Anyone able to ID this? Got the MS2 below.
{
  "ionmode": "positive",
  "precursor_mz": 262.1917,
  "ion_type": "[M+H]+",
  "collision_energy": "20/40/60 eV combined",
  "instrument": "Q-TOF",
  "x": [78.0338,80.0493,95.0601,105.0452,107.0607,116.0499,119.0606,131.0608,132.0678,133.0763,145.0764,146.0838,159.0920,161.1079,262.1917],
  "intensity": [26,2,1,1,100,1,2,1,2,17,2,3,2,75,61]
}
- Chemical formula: C15H23N3O
- Please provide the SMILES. OC1CCC(NC2CCN(c3ccccn3)CC2)C1
